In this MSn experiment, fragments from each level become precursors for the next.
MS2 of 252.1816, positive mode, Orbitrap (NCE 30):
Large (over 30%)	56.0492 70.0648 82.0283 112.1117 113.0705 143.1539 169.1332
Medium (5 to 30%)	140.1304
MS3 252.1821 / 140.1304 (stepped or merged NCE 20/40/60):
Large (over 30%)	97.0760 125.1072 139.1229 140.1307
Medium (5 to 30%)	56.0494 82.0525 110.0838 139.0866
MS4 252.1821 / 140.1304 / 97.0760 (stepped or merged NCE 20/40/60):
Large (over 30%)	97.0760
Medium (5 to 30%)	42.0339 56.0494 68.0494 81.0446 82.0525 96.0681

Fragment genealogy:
C12H22N5O+, minus C4H6N3O gives C8H16N2+, minus C3H7 gives C5H9N2+
Q: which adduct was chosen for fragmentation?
[M+H]+
Best-fit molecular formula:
C12H21N5O
Elucidated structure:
CC(C)C1CN(C)CCN1C(=O)c1cnnn1C
